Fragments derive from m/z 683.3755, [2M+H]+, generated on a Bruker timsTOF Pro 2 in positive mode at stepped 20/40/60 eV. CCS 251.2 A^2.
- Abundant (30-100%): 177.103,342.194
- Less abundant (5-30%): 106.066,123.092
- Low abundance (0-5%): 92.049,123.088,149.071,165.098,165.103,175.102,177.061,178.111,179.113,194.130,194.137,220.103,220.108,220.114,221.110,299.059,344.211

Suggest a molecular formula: C18H23N5O2
Annotated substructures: urea, pyridine, morpholine
Proposed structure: CC(NC(=O)NCc1ccc(N2CCOCC2)nc1)c1ccccn1
